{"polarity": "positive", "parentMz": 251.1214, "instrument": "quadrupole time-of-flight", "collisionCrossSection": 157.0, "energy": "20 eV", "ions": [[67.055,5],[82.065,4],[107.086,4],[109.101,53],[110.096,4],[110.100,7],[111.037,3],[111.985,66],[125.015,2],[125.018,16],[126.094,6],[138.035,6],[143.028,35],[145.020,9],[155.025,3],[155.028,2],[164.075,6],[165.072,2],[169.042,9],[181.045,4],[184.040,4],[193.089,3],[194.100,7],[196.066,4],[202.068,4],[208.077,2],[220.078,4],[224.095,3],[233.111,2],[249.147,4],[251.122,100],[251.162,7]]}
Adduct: [M+H-CH3OH]+
Candidate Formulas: C14H22N2O2S (+0.5 ppm), C12H24FO4P (+2.5 ppm), C9H23ClN6S (+3.5 ppm); 23 CHNOPSFCl formulas within 10 ppm
Formula: C14H22N2O2S
Fragments: 143.028 C5H7N2OS+, 111.985 C4H2NOS+, 109.101 C8H13+
Smiles: CCC1(CC)C(OC)CC1N(C)C(=O)c1cscn1
